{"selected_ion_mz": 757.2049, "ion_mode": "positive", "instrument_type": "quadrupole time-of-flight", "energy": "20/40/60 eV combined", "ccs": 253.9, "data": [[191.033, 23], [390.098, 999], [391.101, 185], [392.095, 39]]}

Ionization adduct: [2M+Na]+. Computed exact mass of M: 367.1076. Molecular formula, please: C18H22FNO2S2. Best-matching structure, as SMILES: CCCN(Cc1ccc(-c2ccc(F)cc2)s1)C1CCS(=O)(=O)C1.
